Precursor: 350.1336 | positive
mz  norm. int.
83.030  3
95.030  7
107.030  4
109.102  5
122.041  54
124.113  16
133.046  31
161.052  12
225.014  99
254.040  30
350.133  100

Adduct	[M+H]+
Candidate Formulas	C17H20FN3O2S (+0.9 ppm), C10H17F2N9OS (+5.3 ppm), C13H20FN3O7 (-6.3 ppm), C17H15N7O2 (-6.9 ppm), C14H24FN3O2S2 (-8.8 ppm); 73 CHNOPSFCl formulas within 10 ppm
Formula	C17H20FN3O2S
Smiles	O=S(=O)(c1cnn(-c2ccccc2F)c1)N1CCC2(CCCC2)C1
Instrument	Bruker timsTOF Pro 2
Collision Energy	stepped 20/40/60 eV
Ccs	180.9
